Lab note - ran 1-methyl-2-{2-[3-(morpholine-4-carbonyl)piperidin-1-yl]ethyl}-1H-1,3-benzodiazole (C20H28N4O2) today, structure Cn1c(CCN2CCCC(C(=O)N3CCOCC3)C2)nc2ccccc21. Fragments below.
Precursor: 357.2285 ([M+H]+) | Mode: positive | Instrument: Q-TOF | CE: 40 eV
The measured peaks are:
98.0969	54
100.0762	58
124.0762	24
126.0919	62
168.1023	106
211.1446	999
CCS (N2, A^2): 186.4
